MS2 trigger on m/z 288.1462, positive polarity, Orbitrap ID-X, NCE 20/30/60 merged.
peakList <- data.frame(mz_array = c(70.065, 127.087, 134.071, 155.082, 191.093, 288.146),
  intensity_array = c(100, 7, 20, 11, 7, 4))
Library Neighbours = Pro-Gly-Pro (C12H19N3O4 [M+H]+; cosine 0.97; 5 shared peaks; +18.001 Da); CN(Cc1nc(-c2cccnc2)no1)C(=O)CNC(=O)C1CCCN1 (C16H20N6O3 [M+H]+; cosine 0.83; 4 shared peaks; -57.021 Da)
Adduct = [M+H]+
Formula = C14H17N5O2
Smiles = O=C(CNC(=O)C1CCCN1)Nc1ccc2cn[nH]c2c1
